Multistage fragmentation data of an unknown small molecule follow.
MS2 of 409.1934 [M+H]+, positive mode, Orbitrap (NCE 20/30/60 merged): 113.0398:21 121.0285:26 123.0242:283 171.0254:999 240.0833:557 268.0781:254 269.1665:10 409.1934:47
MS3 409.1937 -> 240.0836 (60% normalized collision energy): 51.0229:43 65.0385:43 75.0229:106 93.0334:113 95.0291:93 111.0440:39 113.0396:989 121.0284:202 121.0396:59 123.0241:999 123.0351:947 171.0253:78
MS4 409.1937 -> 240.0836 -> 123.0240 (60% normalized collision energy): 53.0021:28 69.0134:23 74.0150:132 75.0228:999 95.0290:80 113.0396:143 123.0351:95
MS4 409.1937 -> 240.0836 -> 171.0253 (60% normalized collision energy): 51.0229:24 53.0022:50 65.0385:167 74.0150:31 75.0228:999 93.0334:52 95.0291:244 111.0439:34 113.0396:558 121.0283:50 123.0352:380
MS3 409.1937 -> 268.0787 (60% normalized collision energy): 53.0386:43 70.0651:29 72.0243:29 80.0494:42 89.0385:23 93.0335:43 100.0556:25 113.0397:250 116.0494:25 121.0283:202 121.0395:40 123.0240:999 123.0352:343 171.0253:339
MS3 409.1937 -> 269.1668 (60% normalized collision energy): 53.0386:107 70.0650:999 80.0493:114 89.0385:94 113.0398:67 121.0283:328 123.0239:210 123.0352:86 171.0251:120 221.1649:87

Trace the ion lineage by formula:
C21H27F2N2O4+ -(C9H15NO2)-> C12H12F2NO2+ -(C5H8FNO)-> C7H4FO+
C21H27F2N2O4+ -(C9H15NO2)-> C12H12F2NO2+ -(C4H7N)-> C8H5F2O2+
C21H27F2N2O4+ -(C8H15NO)-> C13H12F2NO3+
Predicted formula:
C21H26F2N2O4
Proposed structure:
c1cccc(C(=O)N2CCCC2C(=O)N2CC(C3CCOCC3)C2)c1OC(F)F
